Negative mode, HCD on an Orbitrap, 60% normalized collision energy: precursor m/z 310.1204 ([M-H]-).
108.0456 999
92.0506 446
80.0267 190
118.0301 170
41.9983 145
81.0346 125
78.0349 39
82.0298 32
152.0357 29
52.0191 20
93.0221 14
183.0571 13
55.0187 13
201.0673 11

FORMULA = C17H17N3O3
PRECURSOR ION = C17H16N3O3-
FRAGMENTS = 118.0301 C7H4NO-; 108.0456 C6H6NO-; 92.0506 C6H6N-; 78.0349 C5H4N-; 41.9983 CNO-
DIAGNOSTIC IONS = 41.9983 = cyanate
RDBE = 11
SMILES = Cn1c(C(=O)Nc2ccc(C(=O)NC3CC3)cc2)cccc1=O
